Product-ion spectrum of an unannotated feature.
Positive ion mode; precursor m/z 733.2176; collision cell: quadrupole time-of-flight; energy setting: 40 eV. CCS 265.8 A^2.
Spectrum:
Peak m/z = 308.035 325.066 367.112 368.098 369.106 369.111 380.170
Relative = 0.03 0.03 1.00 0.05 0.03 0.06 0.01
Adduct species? [2M+H]+
Molecular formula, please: C17H19FN2O4S
Canonical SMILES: COc1ccc(S(=O)(=O)Nc2ccc(C(=O)NC(C)C)cc2)c(F)c1
